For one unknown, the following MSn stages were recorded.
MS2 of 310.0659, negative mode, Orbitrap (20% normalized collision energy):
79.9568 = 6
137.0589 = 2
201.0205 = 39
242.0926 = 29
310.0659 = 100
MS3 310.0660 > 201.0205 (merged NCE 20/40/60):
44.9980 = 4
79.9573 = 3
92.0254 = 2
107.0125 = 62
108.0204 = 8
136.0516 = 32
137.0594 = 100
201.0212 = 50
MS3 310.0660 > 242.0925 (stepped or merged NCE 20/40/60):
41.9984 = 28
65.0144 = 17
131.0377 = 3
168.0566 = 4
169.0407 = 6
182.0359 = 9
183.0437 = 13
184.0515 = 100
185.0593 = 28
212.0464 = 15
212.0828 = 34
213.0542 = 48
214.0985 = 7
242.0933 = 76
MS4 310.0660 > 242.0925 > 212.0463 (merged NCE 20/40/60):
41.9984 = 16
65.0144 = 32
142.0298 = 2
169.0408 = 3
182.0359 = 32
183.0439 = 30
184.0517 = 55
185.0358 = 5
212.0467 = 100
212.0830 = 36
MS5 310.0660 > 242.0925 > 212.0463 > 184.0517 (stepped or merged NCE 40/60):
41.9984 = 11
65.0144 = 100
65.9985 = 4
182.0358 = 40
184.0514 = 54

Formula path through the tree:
C13H13FN3O3S- -(C7H6F)-> C6H7N3O3S-
Adduct: [M-H]-
Formula: C13H14FN3O3S
Smiles: CCOc1ncc(NS(=O)(=O)Cc2ccccc2F)cn1
